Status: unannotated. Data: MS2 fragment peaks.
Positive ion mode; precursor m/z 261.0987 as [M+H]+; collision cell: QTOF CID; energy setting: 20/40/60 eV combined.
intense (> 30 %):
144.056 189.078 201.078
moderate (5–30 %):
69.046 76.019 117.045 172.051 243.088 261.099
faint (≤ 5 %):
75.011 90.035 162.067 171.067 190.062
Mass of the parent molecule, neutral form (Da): 260.0909
Annotate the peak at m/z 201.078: C10H9N4O+
Formula: C12H12N4O3
2D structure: O=C(O)CCNC(=O)c1cc(-n2cccn2)ccn1
What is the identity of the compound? 3-{[4-(1H-pyrazol-1-yl)pyridin-2-yl]formamido}propanoic acid
